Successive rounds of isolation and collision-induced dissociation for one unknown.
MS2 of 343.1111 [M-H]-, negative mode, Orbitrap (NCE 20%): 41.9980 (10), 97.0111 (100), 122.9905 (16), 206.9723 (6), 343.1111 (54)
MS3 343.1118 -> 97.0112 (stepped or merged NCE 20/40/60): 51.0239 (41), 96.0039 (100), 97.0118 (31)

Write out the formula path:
C18H19N2O3S- -(C13H14N2O3)-> C5H5S-
FORMULA: C18H20N2O3S
SMILES: N(CC1CC(=O)N(c2ccc(OC)cc2)C1)C(=O)Cc1cccs1
